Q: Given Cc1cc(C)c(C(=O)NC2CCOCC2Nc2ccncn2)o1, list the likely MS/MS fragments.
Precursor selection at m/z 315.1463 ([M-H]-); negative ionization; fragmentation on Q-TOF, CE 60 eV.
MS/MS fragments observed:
(77.0401, 10) [C6H5-], (93.0354, 22) [C6H5O-], (93.0447, 19) [C5H5N2-], (94.0422, 100) [C4H4N3-], (95.0501, 21) [C6H7O-], (146.0723, 10) [C8H8N3-]
